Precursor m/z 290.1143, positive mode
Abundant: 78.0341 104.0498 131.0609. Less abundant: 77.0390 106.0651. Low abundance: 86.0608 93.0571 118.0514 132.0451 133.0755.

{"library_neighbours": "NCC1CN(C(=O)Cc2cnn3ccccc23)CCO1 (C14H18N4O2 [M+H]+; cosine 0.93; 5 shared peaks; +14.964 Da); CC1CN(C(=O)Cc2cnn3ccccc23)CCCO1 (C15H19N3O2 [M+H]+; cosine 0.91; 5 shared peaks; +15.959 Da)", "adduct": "[M+H]+", "formula": "C14H15N3O4", "fragments": "133.0755 C8H9N2+, 131.0609 C8H7N2+, 78.0341 C5H4N+", "groups": "carboxylic acid, amide, pyridine, morpholine, pyrazole", "smiles": "c1cccn2ncc(CC(=O)N3CCOCC3C(=O)O)c12", "instrument": "Bruker timsTOF Pro 2", "collision_energy": "60 eV", "ccs": "165.6"}
